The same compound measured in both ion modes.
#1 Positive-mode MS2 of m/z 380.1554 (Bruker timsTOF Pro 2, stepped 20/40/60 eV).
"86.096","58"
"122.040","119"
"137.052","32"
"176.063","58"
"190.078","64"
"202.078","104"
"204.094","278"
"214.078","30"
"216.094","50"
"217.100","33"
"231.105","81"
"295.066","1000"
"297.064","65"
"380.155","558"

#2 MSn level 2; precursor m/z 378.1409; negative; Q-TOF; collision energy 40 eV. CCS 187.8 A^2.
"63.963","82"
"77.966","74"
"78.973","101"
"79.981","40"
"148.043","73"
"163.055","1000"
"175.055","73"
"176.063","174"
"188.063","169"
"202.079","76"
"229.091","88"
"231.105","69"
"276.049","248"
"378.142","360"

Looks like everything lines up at 379.1481 from 380.1554 as [M+H]+, 379.1482 from 378.1409 as [M-H]- neutral.
formula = C17H22FN5O2S
fragments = from the [M-H]- precursor, 229.091 C12H10FN4-, 188.063 C10H7FN3-, 176.063 C9H7FN3-, 78.973 HNO2S-, 63.963 O2S-
smiles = O=S(=O)(NC1CCc2nnc(-c3ccc(F)cc3)n2C1)N1CCCCC1
